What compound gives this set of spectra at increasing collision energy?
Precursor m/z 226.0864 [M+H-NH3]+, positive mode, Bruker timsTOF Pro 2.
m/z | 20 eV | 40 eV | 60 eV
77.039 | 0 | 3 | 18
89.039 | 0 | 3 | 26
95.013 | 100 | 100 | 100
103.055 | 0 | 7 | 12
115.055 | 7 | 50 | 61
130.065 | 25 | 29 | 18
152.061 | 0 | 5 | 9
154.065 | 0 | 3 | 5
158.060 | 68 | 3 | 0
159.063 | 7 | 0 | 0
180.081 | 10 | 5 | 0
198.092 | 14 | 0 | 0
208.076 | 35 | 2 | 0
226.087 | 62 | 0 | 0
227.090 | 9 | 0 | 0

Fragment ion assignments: 208.076 C14H10NO+; 198.092 C13H12NO+; 158.060 C10H8NO+; 130.065 C9H8N+; 115.055 C9H7+; 103.055 C8H7+; 95.013 C5H3O2+; 89.039 C7H5+
Give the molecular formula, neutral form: C14H14N2O2
Can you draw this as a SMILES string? NC1CCN(C(=O)c2ccco2)c2ccccc21
